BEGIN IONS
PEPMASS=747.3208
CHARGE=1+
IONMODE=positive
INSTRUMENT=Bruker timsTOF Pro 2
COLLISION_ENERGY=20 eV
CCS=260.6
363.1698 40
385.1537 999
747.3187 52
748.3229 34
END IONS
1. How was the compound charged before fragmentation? [2M+Na]+
2. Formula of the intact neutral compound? C19H23FN2O4
